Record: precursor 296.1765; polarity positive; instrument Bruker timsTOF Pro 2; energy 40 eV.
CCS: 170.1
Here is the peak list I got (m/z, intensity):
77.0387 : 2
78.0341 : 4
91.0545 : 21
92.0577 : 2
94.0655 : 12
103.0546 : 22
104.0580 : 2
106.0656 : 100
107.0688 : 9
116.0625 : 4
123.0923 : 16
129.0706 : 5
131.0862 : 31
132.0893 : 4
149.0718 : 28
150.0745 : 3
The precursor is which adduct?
[M+H]+
Predicted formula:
C18H21N3O
Please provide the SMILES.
O=C(NCCc1ccccn1)NC1(c2ccccc2)CCC1
